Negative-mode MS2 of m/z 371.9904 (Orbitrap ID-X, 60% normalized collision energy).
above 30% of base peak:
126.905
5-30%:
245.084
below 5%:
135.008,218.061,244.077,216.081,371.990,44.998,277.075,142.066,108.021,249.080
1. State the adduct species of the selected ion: [M-H]-
2. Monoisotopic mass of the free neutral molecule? 372.9964
3. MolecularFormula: C17H12INO
4. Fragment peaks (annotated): 245.084 C17H11NO-; 126.905 I-
5. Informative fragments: 126.905 = iodide
6. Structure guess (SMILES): O=C(c1ccc(I)cc1)c1c[nH]cc1-c1ccccc1
